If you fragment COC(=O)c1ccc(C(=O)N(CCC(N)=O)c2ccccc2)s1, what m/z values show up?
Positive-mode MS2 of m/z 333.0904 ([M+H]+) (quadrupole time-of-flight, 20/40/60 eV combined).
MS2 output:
97.982 → 0.04 C4H2OS+
141.001 → 0.03 C6H5O2S+
168.996 → 1.00 C7H5O3S+
170.993 → 0.05
262.056 → 0.02 C13H12NO3S+
274.054 → 0.10 C14H12NO3S+
316.064 → 0.15 C16H14NO4S+
Collision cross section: 175.3
